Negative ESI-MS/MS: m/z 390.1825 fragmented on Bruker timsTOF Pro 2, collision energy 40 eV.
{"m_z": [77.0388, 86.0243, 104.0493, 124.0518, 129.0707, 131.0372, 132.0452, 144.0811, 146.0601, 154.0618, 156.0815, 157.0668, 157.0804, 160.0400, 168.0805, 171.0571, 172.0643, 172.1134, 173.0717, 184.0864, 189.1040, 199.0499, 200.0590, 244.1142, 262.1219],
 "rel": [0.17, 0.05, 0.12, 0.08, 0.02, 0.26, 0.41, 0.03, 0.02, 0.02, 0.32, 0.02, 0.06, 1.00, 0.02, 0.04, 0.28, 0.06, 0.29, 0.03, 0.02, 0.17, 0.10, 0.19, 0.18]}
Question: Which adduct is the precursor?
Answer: [M-H]-
Question: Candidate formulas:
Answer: C23H25N3O3 (+0.5 ppm), C17H26N7O2P (+3.1 ppm), C14H31ClFN3O6 (+3.2 ppm), C18H34ClN3S2 (+3.9 ppm), C11H22F5N9O (+7.7 ppm); 79 CHNOPSFCl formulas within 10 ppm
Question: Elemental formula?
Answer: C23H25N3O3
Question: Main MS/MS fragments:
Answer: 173.0717 C10H9N2O-; 172.0643 C10H8N2O-; 156.0815 C11H10N-
Question: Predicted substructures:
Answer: alcohol; urea; benzene ring
Question: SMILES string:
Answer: Cc1noc(-c2ccccc2)c1NC(=O)N(CCO)C1CCCc2ccccc21
